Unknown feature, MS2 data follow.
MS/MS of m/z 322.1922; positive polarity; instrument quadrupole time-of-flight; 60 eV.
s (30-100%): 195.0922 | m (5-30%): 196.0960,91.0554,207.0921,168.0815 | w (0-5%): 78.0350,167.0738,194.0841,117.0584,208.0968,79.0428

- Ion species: [M+H]+
- So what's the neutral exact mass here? 321.1841
- Name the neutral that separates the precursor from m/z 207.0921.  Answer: C6H13NO
- Which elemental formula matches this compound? C20H23N3O
- SMILES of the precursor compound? CN(Cc1c(-c2ccccc2)nc2ccccn12)CC1(CO)CC1
